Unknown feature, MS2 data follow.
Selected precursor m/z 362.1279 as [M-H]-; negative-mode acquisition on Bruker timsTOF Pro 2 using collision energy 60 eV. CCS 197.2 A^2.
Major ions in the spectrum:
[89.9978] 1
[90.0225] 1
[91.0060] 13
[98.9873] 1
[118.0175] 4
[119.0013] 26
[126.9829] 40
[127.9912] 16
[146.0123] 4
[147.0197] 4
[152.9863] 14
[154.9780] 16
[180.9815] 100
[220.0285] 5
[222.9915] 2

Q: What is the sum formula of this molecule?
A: C18H22ClN3O3
Q: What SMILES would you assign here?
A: O(c1ncc(C(=O)Nc2c(C)noc2CC)cc1Cl)C1CCCCC1
